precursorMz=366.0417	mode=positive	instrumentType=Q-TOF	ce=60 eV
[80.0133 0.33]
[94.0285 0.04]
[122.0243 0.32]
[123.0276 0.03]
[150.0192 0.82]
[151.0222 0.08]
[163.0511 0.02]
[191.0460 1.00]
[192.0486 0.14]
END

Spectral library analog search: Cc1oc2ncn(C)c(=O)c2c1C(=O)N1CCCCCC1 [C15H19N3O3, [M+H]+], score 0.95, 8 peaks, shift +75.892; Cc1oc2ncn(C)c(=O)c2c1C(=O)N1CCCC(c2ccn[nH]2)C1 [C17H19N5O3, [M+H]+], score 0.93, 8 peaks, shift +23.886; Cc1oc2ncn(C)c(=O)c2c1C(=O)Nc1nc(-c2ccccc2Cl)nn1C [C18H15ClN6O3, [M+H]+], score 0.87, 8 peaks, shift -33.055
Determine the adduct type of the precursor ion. [M+H]+
Which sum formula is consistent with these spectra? C16H13Cl2N3O3
Proposed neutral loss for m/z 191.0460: C7H7Cl2N
Detected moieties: amide; benzene ring; furan; pyrimidine; aryl chloride
State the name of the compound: N-(3,5-dichlorophenyl)-N,3,6-trimethyl-4-oxo-3H,4H-furo[2,3-d]pyrimidine-5-carboxamide
SMILES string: O=C(c1c(C)oc2ncn(C)c(=O)c12)N(C)c1cc(Cl)cc(Cl)c1
